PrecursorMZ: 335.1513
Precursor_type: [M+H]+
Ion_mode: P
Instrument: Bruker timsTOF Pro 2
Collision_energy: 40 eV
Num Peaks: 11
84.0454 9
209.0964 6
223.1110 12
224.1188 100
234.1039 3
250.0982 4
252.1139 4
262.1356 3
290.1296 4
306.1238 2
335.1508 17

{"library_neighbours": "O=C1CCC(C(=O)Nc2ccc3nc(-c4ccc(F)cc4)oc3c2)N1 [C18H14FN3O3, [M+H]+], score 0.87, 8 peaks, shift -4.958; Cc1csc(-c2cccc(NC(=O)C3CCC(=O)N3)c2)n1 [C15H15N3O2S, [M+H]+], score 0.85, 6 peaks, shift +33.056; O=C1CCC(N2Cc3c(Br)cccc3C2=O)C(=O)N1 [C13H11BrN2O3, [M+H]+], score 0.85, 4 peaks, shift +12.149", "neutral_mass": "334.1430", "candidate_formulas": "C13H24Cl2N6 (+0.2 ppm), C13H23ClF4N2O (+1.6 ppm), C19H18N4O2 (+3.1 ppm), C12H25ClF2N2O4 (-9.2 ppm), C11H25F3N4S2 (-9.7 ppm); 55 CHNOPSFCl formulas within 10 ppm", "formula": "C19H18N4O2", "fragments": "290.1296 C18H16N3O+, 252.1139 C15H14N3O+, 250.0982 C15H12N3O+, 224.1188 C14H14N3+, 84.0454 C4H6NO+", "smiles": "Cc1nc2cc(NC(=O)C3CCC(=O)N3)ccc2n1-c1ccccc1"}
